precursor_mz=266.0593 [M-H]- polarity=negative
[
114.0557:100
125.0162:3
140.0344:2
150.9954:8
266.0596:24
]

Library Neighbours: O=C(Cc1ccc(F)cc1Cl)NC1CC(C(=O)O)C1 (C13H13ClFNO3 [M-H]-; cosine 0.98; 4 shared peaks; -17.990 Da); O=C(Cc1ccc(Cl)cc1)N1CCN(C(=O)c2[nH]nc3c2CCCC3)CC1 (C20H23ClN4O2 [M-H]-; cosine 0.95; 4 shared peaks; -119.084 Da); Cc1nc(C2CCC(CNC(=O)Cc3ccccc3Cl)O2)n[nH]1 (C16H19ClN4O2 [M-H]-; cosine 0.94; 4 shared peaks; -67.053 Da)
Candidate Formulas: C13H14ClNO3 (+1.3 ppm), C9H7F2N7O (-5.4 ppm), C8H14ClF4NO2 (+6.2 ppm); 27 CHNOPSFCl formulas within 10 ppm
Formula: C13H14ClNO3
Rdbe: 7
Smiles: O=C(Cc1cccc(Cl)c1)NC1CC(C(=O)O)C1
Instrument: Bruker timsTOF Pro 2
Collision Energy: 20/40/60 eV combined
Ccs: 164.1
